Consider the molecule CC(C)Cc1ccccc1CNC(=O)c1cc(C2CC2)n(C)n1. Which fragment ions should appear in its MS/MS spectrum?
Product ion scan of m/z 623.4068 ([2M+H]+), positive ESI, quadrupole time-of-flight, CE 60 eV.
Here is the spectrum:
strong (>30%): 105.070 175.124
medium (5-30%): 134.096 210.114
weak (<5%): 190.158
Collision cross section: 253.4
